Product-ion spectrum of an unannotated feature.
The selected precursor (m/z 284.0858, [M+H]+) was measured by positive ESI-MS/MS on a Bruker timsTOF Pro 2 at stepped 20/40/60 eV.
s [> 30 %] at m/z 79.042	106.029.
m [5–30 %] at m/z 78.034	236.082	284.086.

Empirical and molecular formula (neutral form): C15H13N3OS
Functional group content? thioether; benzene ring; pyridine
Structure, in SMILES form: CSCc1ccc(-c2noc(-c3ccncc3)n2)cc1
Compound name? 4-(3-{4-[(methylsulfanyl)methyl]phenyl}-1,2,4-oxadiazol-5-yl)pyridine
